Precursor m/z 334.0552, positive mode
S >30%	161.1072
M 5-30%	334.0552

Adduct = [M+H]+
Formula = C15H16BrN3O
Fragments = 161.1072 C10H13N2+
Smiles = Brc1cnccc1OC1CCN(Cc2ccccn2)C1
Instrument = Orbitrap ID-X
Collision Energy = 15% (normalized)
